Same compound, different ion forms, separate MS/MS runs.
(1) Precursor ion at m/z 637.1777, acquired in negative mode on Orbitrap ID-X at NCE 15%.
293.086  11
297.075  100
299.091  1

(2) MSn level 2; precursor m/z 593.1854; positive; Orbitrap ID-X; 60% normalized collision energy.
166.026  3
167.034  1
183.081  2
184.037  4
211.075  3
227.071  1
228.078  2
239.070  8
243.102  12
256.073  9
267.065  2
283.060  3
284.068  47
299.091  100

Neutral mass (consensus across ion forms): 592.1795 from 637.1777 as [M+HCOO]-; 592.1781 from 593.1854 as [M+H]+
Proposed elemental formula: C28H32O14. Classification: Phenylpropanoids and polyketides > Isoflavonoids > Isoflavonoid O-glycosides. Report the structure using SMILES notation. COc1ccc(-c2coc3cc(OC4OC(COC5OCC(O)(CO)C5O)C(O)C(O)C4O)c(OC)cc3c2=O)cc1. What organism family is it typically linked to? Rutaceae.
